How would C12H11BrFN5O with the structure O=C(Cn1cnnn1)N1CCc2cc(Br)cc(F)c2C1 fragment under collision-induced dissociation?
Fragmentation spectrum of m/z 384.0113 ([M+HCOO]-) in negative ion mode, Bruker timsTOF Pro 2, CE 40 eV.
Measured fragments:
78.9185 100 Br-
156.0471 6
207.9752 7 C9H7BrN-
227.9827 28 C9H8BrFN-
235.9723 21
261.9966 6
289.9908 18
